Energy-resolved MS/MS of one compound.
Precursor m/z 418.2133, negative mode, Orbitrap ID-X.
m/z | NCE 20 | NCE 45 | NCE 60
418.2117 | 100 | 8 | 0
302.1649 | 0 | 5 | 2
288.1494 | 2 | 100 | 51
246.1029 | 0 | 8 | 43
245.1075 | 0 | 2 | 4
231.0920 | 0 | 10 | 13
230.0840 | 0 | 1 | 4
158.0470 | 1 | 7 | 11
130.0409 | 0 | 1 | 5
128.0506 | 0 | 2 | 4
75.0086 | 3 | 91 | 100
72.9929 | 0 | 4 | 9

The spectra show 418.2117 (C25H28N3O3-) as the strongest signal at low energy, with 75.0086 (C2H3O3-) taking its place at high energy.
Question: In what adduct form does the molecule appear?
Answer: [M-H]-
Question: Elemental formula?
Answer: C25H29N3O3
Question: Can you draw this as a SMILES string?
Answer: CC(C)N(CCCCOCC(=O)O)c1cnc(-c2ccccc2)c(-c2ccccc2)n1
